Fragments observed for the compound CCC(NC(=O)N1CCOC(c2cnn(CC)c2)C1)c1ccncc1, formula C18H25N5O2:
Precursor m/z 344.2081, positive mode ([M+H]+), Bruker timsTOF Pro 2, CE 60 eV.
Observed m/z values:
|m/z|Rel. Int.|Ion|
|:---|:---|:---|
|79.0424|92|C5H5N+|
|93.0577|6|C6H7N+|
|95.0609|6|C5H7N2+|
|106.0531|82|C6H6N2+|
|109.0767|6|C6H9N2+|
|111.0560|5|C5H7N2O+|
|120.0815|10|C8H10N+|
|134.0481|100||
|135.0917|9|C8H11N2+|
|137.0953|8||
|139.0872|6|C7H11N2O+|
|163.0873|48|C9H11N2O+|
Ion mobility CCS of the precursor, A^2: 183.4
